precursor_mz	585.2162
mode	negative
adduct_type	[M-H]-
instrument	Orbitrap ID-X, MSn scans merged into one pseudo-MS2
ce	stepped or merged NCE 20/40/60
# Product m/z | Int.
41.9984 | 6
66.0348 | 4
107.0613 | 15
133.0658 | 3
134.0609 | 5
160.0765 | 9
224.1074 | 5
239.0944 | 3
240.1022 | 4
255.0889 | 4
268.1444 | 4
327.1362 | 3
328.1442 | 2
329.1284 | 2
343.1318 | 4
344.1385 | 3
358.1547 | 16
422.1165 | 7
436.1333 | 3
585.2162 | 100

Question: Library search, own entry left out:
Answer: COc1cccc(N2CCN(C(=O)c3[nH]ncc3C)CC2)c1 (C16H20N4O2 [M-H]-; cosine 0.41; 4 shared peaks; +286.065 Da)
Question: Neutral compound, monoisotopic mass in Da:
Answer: 586.2250
Question: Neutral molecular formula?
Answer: C32H34N4O5S
Question: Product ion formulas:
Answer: 436.1333 C23H22N3O4S-; 422.1165 C22H20N3O4S-; 268.1444 C16H18N3O-; 160.0765 C10H10NO-; 134.0609 C8H8NO-; 107.0613 C6H7N2-; 41.9984 CNO-
Question: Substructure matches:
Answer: amide; methoxy; aniline nitrogen; sulfonamide; benzene ring
Question: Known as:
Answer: Orexin 2 Receptor Agonist
Question: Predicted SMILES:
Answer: COc1ccc(-c2cccc(C(=O)N(C)C)c2)cc1S(=O)(=O)Nc1cccc(NCCNC(=O)c2cccc(C)c2)c1
